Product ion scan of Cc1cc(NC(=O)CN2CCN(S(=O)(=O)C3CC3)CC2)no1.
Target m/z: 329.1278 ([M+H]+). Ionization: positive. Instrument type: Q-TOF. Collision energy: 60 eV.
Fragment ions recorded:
- Tall, above 30% of base peak: 83.0605 97.0763
- Medium, 5-30%: 68.0498 70.0653 82.0525 85.0757 96.0687 99.0921 203.0856
- Short, below 5%: 69.0575 80.0494 81.0448
